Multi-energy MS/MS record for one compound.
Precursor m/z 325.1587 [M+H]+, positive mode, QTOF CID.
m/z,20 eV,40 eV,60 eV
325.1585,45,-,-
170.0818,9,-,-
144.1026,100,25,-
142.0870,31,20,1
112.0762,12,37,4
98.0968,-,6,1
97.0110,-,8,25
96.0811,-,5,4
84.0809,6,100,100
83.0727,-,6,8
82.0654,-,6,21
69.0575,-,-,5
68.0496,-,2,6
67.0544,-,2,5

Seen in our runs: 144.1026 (C7H14NO2+) tops the low-energy scan, 84.0809 (C5H10N+) tops the high-energy scan.
Which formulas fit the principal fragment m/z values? 144.1026 C7H14NO2+, 142.0870 C7H12NO2+, 112.0762 C6H10NO+, 97.0110 C5H5S+, 84.0809 C5H10N+, 82.0654 C5H8N+. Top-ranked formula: C16H24N2O3S. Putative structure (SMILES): COC(=O)C1(C)CCN(C(=O)NCC(C)Cc2cccs2)C1.
